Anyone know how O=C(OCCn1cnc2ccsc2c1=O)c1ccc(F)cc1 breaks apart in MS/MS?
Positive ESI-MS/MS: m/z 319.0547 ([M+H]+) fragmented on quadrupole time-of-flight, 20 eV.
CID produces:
| m/z | rel. int. | ion |
|---|---|---|
| 123.024 | 79 | C7H4FO+ |
| 167.051 | 999 | C9H8FO2+ |
| 179.028 | 75 |  |
| 319.055 | 107 | C15H12FN2O3S+ |
